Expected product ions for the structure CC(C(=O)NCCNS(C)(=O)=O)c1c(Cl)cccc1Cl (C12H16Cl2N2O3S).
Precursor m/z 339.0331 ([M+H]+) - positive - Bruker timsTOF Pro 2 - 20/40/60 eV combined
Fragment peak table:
W 0-5%: 122.0274 [C3H8NO2S+]
M 5-30%: 101.0388 [C8H5+]; 102.0467 [C8H6+]; 137.0156 [C8H6Cl+]; 139.0539; 339.0334 [C12H17Cl2N2O3S+]
S 30-100%: 172.9925 [C8H7Cl2+]
CCS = 168.3
